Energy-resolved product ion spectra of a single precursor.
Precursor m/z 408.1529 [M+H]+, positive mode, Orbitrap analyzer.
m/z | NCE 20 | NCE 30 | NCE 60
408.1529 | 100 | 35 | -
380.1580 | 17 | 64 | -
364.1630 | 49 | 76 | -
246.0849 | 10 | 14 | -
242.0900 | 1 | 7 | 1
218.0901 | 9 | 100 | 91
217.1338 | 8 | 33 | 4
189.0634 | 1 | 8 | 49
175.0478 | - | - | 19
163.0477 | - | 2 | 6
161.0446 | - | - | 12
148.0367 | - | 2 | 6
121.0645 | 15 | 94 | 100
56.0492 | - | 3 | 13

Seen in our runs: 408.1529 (C20H21F3N3O3+) tops the low-energy scan, 121.0645 (C8H9O+) tops the high-energy scan.
- Formula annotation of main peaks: 380.1580 C19H21F3N3O2+; 364.1630 C19H21F3N3O+; 246.0849 C10H11F3N3O+; 218.0901 C9H11F3N3+; 217.1338 C13H17N2O+; 189.0634 C8H8F3N2+; 175.0478 C7H6F3N2+; 121.0645 C8H9O+
- MolecularFormula: C20H20F3N3O3
- Which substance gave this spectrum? 4-[3-(4-Methoxyphenyl)propanoyl]-1-[2-(trifluoromethyl)pyridin-4-yl]piperazin-2-one
- Molecular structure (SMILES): COc1ccc(CCC(=O)N2CCN(c3ccnc(C(F)(F)F)c3)C(=O)C2)cc1
